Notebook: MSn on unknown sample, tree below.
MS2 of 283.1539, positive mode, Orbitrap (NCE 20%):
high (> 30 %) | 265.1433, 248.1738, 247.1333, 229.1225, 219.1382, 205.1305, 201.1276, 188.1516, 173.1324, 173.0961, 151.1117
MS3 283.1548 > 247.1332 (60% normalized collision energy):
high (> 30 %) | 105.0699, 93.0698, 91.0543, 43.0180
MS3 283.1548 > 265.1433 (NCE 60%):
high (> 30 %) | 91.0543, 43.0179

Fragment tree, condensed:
C15H23O5+ -(H4O2)-> C15H19O3+
C15H23O5+ -(H2O)-> C15H21O4+
Adduct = [M+H]+
Formula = C15H22O5
Smiles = CC1CCC2C(C)C(=O)OC3OC4(C)CCC1C32OO4
Name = artemisinin
Reported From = Artemisia annua, Artemisia herba-alba, Artemisia carvifolia, among others
